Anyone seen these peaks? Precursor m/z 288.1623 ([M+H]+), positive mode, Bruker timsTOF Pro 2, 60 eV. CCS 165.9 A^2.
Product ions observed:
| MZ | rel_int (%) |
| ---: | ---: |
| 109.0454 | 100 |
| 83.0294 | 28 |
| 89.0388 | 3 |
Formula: C15H18FN5. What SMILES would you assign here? C1CC1n1nnnc1CN(Cc1ccc(F)cc1)C1CC1.
